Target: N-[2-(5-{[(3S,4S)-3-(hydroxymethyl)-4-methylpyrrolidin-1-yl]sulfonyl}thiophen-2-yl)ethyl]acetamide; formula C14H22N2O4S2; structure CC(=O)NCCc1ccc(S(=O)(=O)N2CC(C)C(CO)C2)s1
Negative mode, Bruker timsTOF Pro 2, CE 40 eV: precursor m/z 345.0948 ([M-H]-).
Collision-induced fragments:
| m/z | rel. int. | ion |
|---|---|---|
| 64.973 | 20 |  |
| 97.012 | 14 | C5H5S- |
| 112.076 | 35 | C6H10NO- |
| 114.092 | 77 | C6H12NO- |
| 125.006 | 11 |  |
| 160.973 | 11 | C5H5O2S2- |
| 175.987 | 29 |  |
| 178.054 | 100 | C6H12NO3S- |
